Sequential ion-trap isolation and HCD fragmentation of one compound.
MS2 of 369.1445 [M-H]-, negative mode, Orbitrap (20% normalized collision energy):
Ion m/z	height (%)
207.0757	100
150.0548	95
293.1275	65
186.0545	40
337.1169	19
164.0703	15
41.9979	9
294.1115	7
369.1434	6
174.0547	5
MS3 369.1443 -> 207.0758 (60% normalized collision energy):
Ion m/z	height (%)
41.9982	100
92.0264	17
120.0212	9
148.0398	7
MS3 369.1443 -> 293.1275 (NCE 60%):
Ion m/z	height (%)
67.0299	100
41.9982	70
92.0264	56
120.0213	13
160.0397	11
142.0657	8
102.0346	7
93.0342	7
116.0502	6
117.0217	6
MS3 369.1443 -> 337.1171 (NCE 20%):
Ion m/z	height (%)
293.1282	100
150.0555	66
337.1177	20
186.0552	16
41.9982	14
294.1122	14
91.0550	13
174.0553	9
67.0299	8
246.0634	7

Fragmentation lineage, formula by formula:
C20H21N2O5- -(C2H4O3)-> C18H17N2O2-
C20H21N2O5- -(CH4O)-> C19H17N2O4-
formula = C20H22N2O5
smiles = COC(=O)C(Cc1ccccc1)NC(=O)CNC(=O)c1ccc(OC)cc1
